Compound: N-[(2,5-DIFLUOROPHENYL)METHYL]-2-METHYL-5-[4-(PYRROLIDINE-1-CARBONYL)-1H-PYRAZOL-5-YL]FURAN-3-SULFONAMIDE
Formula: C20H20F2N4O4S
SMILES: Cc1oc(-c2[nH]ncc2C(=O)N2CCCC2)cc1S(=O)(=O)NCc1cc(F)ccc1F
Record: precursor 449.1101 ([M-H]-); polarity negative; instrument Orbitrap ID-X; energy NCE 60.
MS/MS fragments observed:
[
63.962/33
64.970/45
113.020/100
164.082/12
172.027/15
202.098/14
206.008/12
242.093/10
]
